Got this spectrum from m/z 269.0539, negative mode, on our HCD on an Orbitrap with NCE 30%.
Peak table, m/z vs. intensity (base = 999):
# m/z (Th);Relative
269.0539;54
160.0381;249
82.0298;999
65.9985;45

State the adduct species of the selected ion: [M-H]-
Neutral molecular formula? C12H9F3N2O2
Superclass/class: Benzenoids > Benzene and substituted derivatives > Anilides
Compound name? leflunomide
Identify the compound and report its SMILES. o1ncc(C(=O)Nc2ccc(C(F)(F)F)cc2)c1C
